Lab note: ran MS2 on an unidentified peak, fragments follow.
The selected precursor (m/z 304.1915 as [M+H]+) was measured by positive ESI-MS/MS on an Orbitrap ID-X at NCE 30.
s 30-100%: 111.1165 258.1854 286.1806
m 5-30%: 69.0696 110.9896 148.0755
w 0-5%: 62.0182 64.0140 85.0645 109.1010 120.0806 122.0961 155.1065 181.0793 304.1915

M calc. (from [M+H]+): 304.1915 - 1.0073 = 303.1842 Da
Tolerance 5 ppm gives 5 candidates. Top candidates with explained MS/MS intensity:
C11H25N7OS +0.3 ppm, 59%
C15H26FNO4 -1.2 ppm, 87%
C18H25NO3 +2.6 ppm, 97%
The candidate C18H25NO3 wins on explained fragment intensity; error +2.6 ppm, RDBE 7.
Reading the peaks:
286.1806 C18H24NO2+, loss of water (H2O)
258.1854 C17H24NO+, loss of formic acid (or H2O + CO) (CH2O2)
148.0755 C9H10NO+, loss of C9H16O2
120.0806 C8H10N+, loss of C10H16O3
111.1165 C8H15+, loss of C10H11NO3
69.0696 C5H9+, loss of C13H17NO3
Structural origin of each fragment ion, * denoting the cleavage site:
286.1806 *C(=O)C1(C)CCC(C(=O)Nc2ccc(C)c(C)c2)C1(C)C
258.1854 *C1(C)CCC(C(=O)Nc2ccc(C)c(C)c2)C1(C)C
148.0755 *C(=O)Nc1ccc(C)c(C)c1
120.0806 *Nc1ccc(C)c(C)c1
Record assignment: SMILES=Cc1ccc(NC(=O)C2CCC(C)(C(=O)O)C2(C)C)cc1C; formula=C18H25NO3
